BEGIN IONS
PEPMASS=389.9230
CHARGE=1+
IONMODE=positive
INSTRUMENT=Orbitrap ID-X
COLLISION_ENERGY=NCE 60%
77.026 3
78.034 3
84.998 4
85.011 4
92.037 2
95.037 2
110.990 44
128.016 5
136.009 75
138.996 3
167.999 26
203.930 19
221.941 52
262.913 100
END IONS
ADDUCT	[M+H]+
FORMULA	C11H8IN3OS2
SMILES	O=C(NC(=S)Nc1ccc(I)cn1)c1cccs1
